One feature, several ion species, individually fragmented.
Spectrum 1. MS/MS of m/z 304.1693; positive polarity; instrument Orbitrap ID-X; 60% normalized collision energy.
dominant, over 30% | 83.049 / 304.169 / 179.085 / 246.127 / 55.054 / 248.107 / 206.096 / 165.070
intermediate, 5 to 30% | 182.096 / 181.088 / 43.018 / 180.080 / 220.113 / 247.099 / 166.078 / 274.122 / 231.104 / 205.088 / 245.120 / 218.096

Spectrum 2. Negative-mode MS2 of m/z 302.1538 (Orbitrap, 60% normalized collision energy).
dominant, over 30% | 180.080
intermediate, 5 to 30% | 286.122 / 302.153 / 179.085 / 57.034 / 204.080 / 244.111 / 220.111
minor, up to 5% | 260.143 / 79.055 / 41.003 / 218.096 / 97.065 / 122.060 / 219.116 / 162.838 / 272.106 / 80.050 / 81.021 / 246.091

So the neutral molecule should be 303.1620 from 304.1693 as [M+H]+, 303.1611 from 302.1538 as [M-H]-.
Question: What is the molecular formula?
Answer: C21H21NO
Question: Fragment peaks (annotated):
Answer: from the [M+H]+ precursor, 248.107 C17H14NO+; 246.127 C18H16N+; 179.085 C14H11+; 83.049 C5H7O+; 55.054 C4H7+
Question: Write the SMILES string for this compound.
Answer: CC1(C)CC(=O)C=C(Nc2ccc3c(c2)Cc2ccccc2-3)C1
Question: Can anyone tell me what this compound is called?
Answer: 3-(9H-fluoren-2-ylamino)-5,5-dimethylcyclohex-2-en-1-one
